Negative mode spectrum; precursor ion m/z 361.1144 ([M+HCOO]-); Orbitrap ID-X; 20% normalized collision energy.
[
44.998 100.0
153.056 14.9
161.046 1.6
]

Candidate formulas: C14H20O8 (+1.2 ppm), C9H25N4O2PS2 (+1.7 ppm), C13H18F2N4OS (-2.3 ppm); 23 CHNOPSFCl formulas within 5 ppm
Elemental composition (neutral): C14H20O8
Into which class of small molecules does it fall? Organooxygen compounds / Carbohydrates and carbohydrate conjugates
What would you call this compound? vanilloloside
Canonical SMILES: COc1cc(CO)ccc1OC1OC(CO)C(O)C(O)C1O
